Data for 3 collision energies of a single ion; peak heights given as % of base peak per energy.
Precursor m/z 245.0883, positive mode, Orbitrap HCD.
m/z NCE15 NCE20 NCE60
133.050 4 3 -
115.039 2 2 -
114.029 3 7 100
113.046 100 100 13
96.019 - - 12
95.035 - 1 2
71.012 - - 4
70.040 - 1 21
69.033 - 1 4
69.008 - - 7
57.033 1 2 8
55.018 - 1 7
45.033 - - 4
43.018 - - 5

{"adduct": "[M+H]+", "fragments": "113.046 C3H5N4O+, 96.019 C3H2N3O+, 70.040 C2H4N3+", "formula": "C8H12N4O5", "class": "Nucleosides, nucleotides, and analogues > Triazole ribonucleosides and ribonucleotides", "name": "ribavirin", "smiles": "OC1C(CO)OC(n2cnc(C(N)=O)n2)C1O"}
